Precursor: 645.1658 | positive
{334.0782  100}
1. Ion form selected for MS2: [2M+Na]+
2. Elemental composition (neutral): C14H12F3N3O2
3. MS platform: Bruker timsTOF Pro 2
4. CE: 20/40/60 eV combined
5. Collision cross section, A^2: 240.5
